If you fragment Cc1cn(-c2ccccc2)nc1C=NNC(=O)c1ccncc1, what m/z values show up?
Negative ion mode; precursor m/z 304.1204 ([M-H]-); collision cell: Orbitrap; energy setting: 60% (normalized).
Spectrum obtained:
**30-100%** 117.045 / 103.029 [C6H3N2-] / 41.998 [CNO-]
**5-30%** 197.046 [C10H5N4O-] / 184.087 [C11H10N3-] / 172.051 / 156.056 / 141.045 [C9H5N2-] / 121.040 [C6H5N2O-] / 106.040 [C5H4N3-] / 93.009 / 65.014
**0-5%** 207.092 / 158.048 / 157.064 / 156.044 / 116.050 / 94.029 / 92.050 / 90.009
